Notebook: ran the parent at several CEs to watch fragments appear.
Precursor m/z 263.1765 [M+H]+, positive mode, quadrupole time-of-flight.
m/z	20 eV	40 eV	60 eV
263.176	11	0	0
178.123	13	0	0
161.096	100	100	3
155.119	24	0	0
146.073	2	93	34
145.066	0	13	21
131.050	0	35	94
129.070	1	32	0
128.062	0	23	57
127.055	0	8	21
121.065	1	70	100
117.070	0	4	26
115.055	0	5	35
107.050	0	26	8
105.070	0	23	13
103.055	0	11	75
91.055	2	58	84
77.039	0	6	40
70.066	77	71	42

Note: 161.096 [C11H13O+] is the top peak at low CE, replaced by 121.065 [C8H9O+] once the energy is high.
FORMULA: C15H22N2O2
SMILES: CCCNC(=O)N1CCCC1c1ccc(OC)cc1
